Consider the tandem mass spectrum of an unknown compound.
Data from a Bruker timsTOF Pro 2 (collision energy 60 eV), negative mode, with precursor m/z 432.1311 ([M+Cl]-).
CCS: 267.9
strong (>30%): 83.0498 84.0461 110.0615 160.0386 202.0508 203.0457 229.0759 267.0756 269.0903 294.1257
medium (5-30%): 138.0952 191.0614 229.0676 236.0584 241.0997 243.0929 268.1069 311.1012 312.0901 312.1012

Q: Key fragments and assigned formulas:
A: 311.1012 C15H14F3N2O2-, 269.0903 C13H12F3N2O-, 268.1069 C13H13F3N3-, 160.0386 C7H5F3N-, 110.0615 C6H8NO-, 84.0461 C4H6NO-, 83.0498 C5H7O-
Q: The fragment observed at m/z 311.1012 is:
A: C15H14F3N2O2-
Q: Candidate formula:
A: C19H22F3N3O3
Q: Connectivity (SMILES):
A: CC(=O)Nc1cc(C(=O)N2CCC(NC(=O)C3CC3)CC2)cc(C(F)(F)F)c1
